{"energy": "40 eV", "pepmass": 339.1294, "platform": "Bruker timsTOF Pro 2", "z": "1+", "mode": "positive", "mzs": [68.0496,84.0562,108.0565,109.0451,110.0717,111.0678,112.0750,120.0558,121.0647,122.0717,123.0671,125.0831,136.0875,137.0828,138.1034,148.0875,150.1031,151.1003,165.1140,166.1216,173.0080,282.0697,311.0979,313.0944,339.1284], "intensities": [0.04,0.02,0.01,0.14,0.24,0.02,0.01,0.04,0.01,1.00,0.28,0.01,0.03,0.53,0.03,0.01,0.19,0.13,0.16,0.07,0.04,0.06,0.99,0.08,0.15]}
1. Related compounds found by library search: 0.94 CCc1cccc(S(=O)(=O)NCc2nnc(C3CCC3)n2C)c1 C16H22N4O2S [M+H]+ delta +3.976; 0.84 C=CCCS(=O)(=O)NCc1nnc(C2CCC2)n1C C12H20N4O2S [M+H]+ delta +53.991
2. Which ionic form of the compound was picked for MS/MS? [M+H]+
3. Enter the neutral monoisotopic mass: 338.1213
4. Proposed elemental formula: C15H19FN4O2S
5. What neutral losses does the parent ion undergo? C2H4 (ethylene) to 311.0979
6. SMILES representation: Cc1c(F)cccc1S(=O)(=O)NCc1nnc(C2CCC2)n1C
